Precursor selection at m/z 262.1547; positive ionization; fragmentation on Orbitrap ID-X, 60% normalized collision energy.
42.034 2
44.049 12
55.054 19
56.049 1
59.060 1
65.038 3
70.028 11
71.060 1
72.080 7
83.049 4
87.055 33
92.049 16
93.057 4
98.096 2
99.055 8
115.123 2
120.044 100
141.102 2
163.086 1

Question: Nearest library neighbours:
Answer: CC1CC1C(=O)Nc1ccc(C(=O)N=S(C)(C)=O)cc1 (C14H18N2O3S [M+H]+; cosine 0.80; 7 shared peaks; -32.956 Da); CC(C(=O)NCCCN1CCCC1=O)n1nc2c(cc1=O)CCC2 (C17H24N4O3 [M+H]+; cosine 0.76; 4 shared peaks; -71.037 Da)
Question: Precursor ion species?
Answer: [M+H]+
Question: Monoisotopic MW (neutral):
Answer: 261.1477
Question: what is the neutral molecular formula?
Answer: C14H19N3O2
Question: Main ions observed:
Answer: 120.044 C7H6NO+; 92.049 C6H6N+; 87.055 C3H7N2O+; 55.054 C4H7+; 44.049 C2H6N+
Question: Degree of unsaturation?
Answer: 7
Question: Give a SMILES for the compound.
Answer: n1ccc(CC(=O)N2CCNC(=O)C2CCC)cc1
